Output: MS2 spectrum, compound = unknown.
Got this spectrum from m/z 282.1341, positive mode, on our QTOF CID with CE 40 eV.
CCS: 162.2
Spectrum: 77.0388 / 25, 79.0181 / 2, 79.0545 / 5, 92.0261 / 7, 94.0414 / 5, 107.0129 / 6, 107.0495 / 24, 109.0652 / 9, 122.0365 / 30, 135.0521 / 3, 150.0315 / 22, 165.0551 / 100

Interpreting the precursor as [M+H]+ gives M = 282.1341 - 1.0073, i.e. 281.1268 Da.
Entry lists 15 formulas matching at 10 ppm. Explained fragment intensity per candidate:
C14H19NO5 +1.8 ppm, 99%
C12H21F2NO2S +2.6 ppm, 61%
C8H20N5O4P +5.5 ppm, 76%
C12H16FN5O2 -7.0 ppm, 48%
Best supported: C14H19NO5, mass error +1.8 ppm, RDBE 6.
What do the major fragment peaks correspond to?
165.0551 C9H9O3+, loss of C5H11NO2
150.0315 C8H6O3+, loss of C6H14NO2
122.0365 C7H6O2+, loss of C7H14NO3
107.0495 C7H7O+, loss of C7H13NO4
77.0388 C6H5+, loss of C8H15NO5; phenyl
The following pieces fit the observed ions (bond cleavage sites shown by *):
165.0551 *C(=O)c1cc(OC)ccc1OC
On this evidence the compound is methyl 2-[(2,5-dimethoxyphenyl)formamido]-2-methylpropanoate (C14H19NO5), SMILES COC(=O)C(C)(C)NC(=O)c1cc(OC)ccc1OC.
